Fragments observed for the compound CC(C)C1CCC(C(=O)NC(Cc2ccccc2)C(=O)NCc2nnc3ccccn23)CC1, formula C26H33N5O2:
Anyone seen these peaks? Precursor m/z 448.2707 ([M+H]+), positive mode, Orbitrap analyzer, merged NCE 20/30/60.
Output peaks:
> 57.070 <2>
> 69.069 <17>
> 83.085 <5>
> 120.055 <34>
> 120.080 <29>
> 125.132 <2>
> 132.055 <28>
> 149.082 <100>
> 296.151 <31>
> 448.271 <21>
